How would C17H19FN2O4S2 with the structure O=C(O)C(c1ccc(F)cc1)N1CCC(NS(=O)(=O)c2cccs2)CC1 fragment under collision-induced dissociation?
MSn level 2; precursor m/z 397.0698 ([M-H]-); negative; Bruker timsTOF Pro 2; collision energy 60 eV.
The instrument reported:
77.965 17 NO2S-
82.996 94 C4H3S-
96.999 14
97.012 7
146.958 24 C4H3O2S2-
161.969 45 C4H4NO2S2-
187.985 100 C6H6NO2S2-
243.026 11 C9H11N2O2S2-
Ion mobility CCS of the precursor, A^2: 185.9
